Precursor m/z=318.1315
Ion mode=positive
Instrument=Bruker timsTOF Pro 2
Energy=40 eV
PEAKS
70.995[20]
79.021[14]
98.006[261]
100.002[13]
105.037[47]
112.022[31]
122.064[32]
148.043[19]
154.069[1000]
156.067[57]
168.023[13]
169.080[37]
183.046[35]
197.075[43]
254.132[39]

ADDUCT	[M+H]+
FORMULA	C13H23N3O2S2
GROUPS	urea; thiazole
SMILES	CC(CS(C)=O)NC(=O)NCc1csc(C(C)(C)C)n1
